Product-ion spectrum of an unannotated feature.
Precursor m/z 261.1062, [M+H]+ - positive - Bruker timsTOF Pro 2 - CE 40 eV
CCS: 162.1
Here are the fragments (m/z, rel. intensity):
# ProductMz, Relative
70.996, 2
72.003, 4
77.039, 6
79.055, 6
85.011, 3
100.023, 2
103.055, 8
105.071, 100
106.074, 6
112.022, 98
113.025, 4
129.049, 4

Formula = C14H16N2OS
Groups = amide; benzene ring; thiazole
Smiles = Cc1ccc(CC(=O)NCc2nc(C)cs2)cc1
